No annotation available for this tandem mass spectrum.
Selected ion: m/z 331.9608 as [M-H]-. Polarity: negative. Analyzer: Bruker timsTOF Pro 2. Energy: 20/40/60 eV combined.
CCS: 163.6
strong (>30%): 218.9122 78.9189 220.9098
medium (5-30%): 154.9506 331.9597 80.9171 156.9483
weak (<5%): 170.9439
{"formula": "C11H12BrNO4S", "smiles": "O=S(=O)(c1ccc(Br)cc1)N1CCCC1C(=O)O"}
